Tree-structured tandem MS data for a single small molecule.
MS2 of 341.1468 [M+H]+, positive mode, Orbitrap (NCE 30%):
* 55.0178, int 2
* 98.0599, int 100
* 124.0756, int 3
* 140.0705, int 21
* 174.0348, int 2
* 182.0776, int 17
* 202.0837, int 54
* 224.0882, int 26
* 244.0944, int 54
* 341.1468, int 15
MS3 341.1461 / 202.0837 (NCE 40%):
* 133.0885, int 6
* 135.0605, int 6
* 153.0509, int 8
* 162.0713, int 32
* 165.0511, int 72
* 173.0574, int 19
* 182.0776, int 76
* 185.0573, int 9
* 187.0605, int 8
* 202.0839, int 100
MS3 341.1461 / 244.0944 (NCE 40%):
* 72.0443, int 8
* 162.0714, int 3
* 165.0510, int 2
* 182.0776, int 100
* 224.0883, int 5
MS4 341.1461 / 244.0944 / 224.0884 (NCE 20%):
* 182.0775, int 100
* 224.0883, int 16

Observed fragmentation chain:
C17H20F3N2O2+, minus C7H9NO2 gives C10H11F3N+
C17H20F3N2O2+, minus C5H7NO gives C12H13F3NO+, minus FH gives C12H12F2NO+
Formula	C17H19F3N2O2
Smiles	O=C1CCCC(CC(=O)N2CCc3cccc(C(F)(F)F)c3C2)N1
